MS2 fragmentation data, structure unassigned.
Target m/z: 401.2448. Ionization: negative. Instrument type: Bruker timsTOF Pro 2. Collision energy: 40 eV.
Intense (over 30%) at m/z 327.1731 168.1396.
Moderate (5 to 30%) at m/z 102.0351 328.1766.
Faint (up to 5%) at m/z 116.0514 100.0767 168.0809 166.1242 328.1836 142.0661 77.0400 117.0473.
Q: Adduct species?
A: [M-H]-
Q: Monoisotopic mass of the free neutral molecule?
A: 402.2519
Q: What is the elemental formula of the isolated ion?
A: C23H33N2O4-
Q: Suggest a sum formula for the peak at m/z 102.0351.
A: C7H4N-
Q: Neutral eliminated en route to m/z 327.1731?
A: C4H10O
Q: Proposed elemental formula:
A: C23H34N2O4
Q: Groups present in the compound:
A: ester, amide, benzene ring, piperidine
Q: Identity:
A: tert-butyl (2S)-2-{[1-(2,2-dimethylpropanoyl)piperidin-4-yl]formamido}-2-phenylacetate
Q: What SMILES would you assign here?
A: CC(C)(C)OC(=O)C(NC(=O)C1CCN(C(=O)C(C)(C)C)CC1)c1ccccc1
